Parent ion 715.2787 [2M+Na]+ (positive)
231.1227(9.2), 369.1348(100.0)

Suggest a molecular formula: C17H19FN4O3. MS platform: Bruker timsTOF Pro 2. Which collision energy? 40 eV. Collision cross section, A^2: 252.7.
